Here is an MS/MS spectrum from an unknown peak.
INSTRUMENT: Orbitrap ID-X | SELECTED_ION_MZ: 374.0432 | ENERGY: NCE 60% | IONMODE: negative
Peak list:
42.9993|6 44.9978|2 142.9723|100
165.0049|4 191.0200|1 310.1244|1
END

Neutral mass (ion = [M-H]-): 374.0432 + 1.0073 = 375.0505 Da.
Elemental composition C19H15ClFNO2S (+2.3 ppm, RDBE 12), picked from 82 formulas within 5 ppm.
Interpreting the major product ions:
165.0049 C8H4FNS-, loss of C11H10ClO2
142.9723 C6H4ClS-, loss of C13H10FNO2
Fragment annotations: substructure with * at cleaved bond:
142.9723 *Sc1ccc(Cl)cc1
In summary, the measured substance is O=C(O)CC1CCn2c1c(Sc1ccc(Cl)cc1)c1ccc(F)cc12, of composition C19H15ClFNO2S.
Exact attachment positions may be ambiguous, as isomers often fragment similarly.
